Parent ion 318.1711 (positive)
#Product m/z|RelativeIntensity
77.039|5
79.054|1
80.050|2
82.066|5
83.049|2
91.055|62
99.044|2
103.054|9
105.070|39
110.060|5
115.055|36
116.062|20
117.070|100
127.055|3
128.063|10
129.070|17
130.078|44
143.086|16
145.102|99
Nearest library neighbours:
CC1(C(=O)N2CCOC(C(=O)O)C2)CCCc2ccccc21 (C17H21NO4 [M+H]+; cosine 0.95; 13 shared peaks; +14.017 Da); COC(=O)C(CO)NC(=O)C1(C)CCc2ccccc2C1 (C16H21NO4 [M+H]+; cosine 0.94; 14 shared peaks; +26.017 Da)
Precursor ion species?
[M+H]+
What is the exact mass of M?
317.1627
What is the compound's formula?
C18H23NO4
Elemental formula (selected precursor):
C18H24NO4+
Name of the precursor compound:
4-hydroxy-1-(1-methyl-1,2,3,4-tetrahydronaphthalene-1-carbonyl)piperidine-4-carboxylic acid
Output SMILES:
CC1(C(=O)N2CCC(O)(C(=O)O)CC2)CCCc2ccccc21
Instrument:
Bruker timsTOF Pro 2
Collision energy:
60 eV
CCS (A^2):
171.5
